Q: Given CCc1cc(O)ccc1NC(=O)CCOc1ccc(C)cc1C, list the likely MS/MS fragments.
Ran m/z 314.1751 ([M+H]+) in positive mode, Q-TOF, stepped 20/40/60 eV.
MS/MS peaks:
<peaks>
77.0392 / 86 C6H5+
79.0546 / 80 C6H7+
91.0549 / 156 C7H7+
93.0577 / 53 C6H7N+
103.0548 / 75 C8H7+
105.0704 / 500 C8H9+
108.0817 / 76 C7H10N+
109.0530 / 111 C6H7NO+
118.0654 / 79 C8H8N+
122.0612 / 70 C7H8NO+
134.0613 / 92 C8H8NO+
135.0784 / 736
136.0767 / 397 C8H10NO+
138.0918 / 735 C8H12NO+
146.0606 / 285 C9H8NO+
150.0917 / 52 C9H12NO+
164.0713 / 188 C9H10NO2+
177.0916 / 999 C11H13O2+
192.1026 / 301 C11H14NO2+
314.1754 / 136 C19H24NO3+
</peaks>
